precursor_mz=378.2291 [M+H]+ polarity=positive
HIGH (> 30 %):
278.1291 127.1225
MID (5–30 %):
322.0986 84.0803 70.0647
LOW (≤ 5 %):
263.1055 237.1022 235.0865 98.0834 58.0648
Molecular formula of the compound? C22H27N5O
What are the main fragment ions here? 278.1291 C17H16N3O+; 263.1055 C16H13N3O+; 127.1225 C7H15N2+; 84.0803 C5H10N+; 70.0647 C4H8N+
Write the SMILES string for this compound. COc1ccc(-c2nc(NCCN3CCN(C)CC3)c3ccccc3n2)cc1
Instrument: Orbitrap ID-X
Energy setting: NCE 45%
